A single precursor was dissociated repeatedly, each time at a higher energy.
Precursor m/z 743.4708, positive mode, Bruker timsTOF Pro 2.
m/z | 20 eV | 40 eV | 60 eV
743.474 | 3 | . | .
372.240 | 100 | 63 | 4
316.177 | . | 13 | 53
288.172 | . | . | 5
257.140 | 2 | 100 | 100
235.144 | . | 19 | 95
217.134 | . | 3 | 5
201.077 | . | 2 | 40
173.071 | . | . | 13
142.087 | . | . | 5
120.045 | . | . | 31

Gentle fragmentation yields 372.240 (C20H30N5O2+) as the main ion, while stronger fragmentation makes 257.140 (C14H17N4O+) the main ion.
{"adduct": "[2M+H]+", "formula": "C20H29N5O2", "smiles": "CC(C)(C)n1cc(CNc2ccc(C(=O)N3CCC(CO)CC3)cc2)nn1"}
